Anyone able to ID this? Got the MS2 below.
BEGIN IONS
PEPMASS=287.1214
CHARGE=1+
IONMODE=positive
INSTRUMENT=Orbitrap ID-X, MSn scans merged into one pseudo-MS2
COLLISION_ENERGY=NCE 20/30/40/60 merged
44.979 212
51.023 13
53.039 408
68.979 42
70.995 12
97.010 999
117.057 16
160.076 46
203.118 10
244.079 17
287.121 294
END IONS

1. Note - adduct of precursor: [M+H]+
2. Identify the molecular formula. C16H18N2OS
3. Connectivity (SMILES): O=c1cccc2n1CC1CC2CN(Cc2cccs2)C1
